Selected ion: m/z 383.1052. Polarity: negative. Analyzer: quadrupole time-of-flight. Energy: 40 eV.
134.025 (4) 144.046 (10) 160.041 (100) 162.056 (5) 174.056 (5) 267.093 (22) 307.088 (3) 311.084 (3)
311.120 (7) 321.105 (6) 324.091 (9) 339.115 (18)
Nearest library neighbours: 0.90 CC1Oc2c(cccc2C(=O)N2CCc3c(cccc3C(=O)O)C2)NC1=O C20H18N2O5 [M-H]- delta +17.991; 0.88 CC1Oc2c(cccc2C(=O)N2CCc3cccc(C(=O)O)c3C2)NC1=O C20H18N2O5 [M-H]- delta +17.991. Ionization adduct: [M-H]-. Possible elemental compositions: C12H19ClF2N6O4 (+0.1 ppm), C20H17FN2O5 (+0.9 ppm), C10H18ClF5N6O2 (+6.5 ppm); 161 CHNOPSFCl formulas within 10 ppm. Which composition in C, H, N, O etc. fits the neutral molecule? C20H17FN2O5. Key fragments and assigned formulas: 339.115 C19H16FN2O3-, 267.093 C16H12FN2O-, 160.041 C9H6NO2-. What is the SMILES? CC1Oc2c(cccc2C(=O)N2CCc3c(F)ccc(C(=O)O)c3C2)NC1=O.
